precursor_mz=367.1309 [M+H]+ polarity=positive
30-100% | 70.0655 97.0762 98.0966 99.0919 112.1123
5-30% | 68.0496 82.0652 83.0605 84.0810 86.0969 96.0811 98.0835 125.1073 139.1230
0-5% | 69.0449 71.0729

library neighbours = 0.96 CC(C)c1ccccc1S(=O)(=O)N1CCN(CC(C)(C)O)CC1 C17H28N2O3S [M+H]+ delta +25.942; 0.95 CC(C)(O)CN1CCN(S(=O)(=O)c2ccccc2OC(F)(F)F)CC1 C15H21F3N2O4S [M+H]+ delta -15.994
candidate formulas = C17H25ClF2O2S (+1.2 ppm), C15H21F3N2O3S (+3.1 ppm), C13H18N8O3S (+3.7 ppm), C17H28ClFOS2 (-4.9 ppm); 113 CHNOPSFCl formulas within 10 ppm
formula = C15H21F3N2O3S
groups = alcohol; tertiary amine; sulfonamide; benzene ring; piperazine; trifluoromethyl
name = 2-methyl-1-{4-[2-(trifluoromethyl)benzenesulfonyl]piperazin-1-yl}propan-2-ol
smiles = CC(C)(O)CN1CCN(S(=O)(=O)c2ccccc2C(F)(F)F)CC1
instrument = Bruker timsTOF Pro 2
collision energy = 60 eV
ccs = 176.2
